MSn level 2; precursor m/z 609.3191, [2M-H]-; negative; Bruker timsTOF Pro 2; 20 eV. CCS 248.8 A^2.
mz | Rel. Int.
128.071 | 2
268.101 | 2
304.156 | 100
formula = C17H23NO4
groups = carboxylic acid; amide; benzene ring; piperidine
smiles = CC(C)Oc1cccc(CC(=O)N2CCC(C(=O)O)CC2)c1
